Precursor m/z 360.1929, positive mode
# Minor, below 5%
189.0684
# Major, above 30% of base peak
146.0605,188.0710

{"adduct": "[M+H]+", "candidate_formulas": "C15H32F2NO2PS (-0.9 ppm), C18H30ClNO4 (-2.0 ppm), C19H25N3O4 (+3.1 ppm), C14H26ClN7O2 (+5.5 ppm), C16H26F5NO2 (-7.6 ppm); 50 CHNOPSFCl formulas within 10 ppm", "formula": "C19H25N3O4", "groups": "amide, methoxy, benzene ring, pyrrolidine", "smiles": "c1c(C(=O)N2CCCC2(COC)C(=O)NC)ccc2c1CCN2C(C)=O", "instrument": "Bruker timsTOF Pro 2", "collision_energy": "40 eV", "ccs": "189.3"}
